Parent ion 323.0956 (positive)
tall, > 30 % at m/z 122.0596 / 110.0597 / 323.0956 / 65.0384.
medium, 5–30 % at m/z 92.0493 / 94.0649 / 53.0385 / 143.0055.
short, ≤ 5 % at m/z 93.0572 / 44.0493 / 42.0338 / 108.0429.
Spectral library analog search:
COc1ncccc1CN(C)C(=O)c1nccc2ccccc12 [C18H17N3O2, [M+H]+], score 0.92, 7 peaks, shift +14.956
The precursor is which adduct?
[M+H]+
Possible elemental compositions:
C16H16ClFN2O2 (-0.3 ppm), C10H11FN10S (+3.2 ppm), C10H20F2O7S (-4.5 ppm); 32 CHNOPSFCl formulas within 5 ppm
Give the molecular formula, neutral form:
C16H16ClFN2O2
Fragment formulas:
122.0596 C7H8NO+; 110.0597 C6H8NO+; 92.0493 C6H6N+
Any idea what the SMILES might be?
COc1ncccc1CN(C)C(=O)Cc1c(F)cccc1Cl
Name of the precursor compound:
2-(2-CHLORO-6-FLUOROPHENYL)-N-[(2-METHOXYPYRIDIN-3-YL)METHYL]-N-METHYLACETAMIDE
MS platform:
Orbitrap ID-X, MSn scans merged into one pseudo-MS2
Energy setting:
merged NCE 20/30/40/60
